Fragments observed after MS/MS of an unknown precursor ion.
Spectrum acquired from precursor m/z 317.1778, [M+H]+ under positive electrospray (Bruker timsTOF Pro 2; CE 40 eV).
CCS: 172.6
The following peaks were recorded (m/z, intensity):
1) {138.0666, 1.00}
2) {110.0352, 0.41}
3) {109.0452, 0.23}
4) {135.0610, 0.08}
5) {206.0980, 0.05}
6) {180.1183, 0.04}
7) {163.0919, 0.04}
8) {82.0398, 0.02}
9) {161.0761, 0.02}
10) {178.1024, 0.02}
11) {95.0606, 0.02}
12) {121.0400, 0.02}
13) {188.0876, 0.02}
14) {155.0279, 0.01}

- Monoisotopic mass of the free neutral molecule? 316.1699
- What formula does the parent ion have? C17H22FN4O+
- Annotate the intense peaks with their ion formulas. 206.0980 C12H13FNO+; 138.0666 C6H8N3O+; 135.0610 C9H8F+; 110.0352 C4H4N3O+; 109.0452 C7H6F+
- Give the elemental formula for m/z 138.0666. C6H8N3O+
- Determine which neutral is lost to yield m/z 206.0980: C5H9N3
- Class-specific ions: 109.0452 = fluorobenzyl
- Anyone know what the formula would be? C17H21FN4O
- Determine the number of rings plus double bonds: 9
- Structural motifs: urea, benzene ring, pyrrolidine, pyrazole, aryl fluoride
- Connectivity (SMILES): CCn1cc(NC(=O)N2CCCC2Cc2ccc(F)cc2)cn1
